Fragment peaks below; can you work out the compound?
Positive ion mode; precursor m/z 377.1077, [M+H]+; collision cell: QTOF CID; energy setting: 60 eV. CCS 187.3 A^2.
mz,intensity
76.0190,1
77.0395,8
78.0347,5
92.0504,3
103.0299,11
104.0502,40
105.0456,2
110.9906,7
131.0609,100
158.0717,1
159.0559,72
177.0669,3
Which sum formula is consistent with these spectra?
C20H16N4O2S
Structural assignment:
Cc1cccc2nc(C(=O)Nc3cccc(NC(=O)c4cccs4)c3)cn12
Known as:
5-methyl-N-[3-(thiophene-2-amido)phenyl]imidazo[1,2-a]pyridine-2-carboxamide
